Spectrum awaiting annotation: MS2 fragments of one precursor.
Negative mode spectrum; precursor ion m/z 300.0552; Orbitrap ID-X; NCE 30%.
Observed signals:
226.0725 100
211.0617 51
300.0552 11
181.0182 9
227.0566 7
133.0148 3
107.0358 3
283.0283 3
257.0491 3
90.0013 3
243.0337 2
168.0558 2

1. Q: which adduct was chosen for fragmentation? [M-H]-
2. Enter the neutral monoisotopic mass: 301.0633
3. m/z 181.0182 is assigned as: C6H5N4OS-
4. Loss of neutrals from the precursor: H3N (ammonia) to 283.0283
5. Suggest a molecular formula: C13H11N5O2S
6. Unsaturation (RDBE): 11
7. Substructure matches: amide; thioether; benzene ring; pyrazole; pyrimidine
8. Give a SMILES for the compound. NC(=O)CSc1nc2[nH]ncc2c(=O)n1-c1ccccc1
